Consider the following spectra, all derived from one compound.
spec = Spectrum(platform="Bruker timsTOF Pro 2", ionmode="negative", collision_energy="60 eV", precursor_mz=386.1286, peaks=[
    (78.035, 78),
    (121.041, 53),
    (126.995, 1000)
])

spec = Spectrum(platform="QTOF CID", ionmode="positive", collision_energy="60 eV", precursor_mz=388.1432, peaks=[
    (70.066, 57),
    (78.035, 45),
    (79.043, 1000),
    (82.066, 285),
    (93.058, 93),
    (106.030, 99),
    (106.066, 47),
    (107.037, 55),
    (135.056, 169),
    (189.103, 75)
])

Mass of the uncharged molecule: 387.1359 from 386.1286 as [M-H]-; 387.1359 from 388.1432 as [M+H]+.
Give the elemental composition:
C20H22ClN3O3
Exercise: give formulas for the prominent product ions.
from the [M-H]- precursor, 126.995 C6H4ClO-; 121.041 C6H5N2O-; 78.035 C5H4N-
Give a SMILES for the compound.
CC(Oc1ccccc1Cl)C(=O)NC1CCN(C(=O)c2ccncc2)CC1
